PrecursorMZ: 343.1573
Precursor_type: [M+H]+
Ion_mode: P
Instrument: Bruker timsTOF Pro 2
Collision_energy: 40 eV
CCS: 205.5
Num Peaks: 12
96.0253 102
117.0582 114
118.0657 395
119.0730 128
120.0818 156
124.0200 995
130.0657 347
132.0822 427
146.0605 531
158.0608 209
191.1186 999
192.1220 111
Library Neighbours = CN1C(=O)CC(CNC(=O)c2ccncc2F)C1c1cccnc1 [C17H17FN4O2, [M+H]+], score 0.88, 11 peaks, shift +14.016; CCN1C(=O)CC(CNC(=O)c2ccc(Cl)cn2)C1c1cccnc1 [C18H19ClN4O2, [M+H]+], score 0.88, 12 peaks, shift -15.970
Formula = C18H19FN4O2
Groups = amide; lactam; pyridine; aryl fluoride
Smiles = CCN1C(=O)CC(CNC(=O)c2ccncc2F)C1c1cccnc1
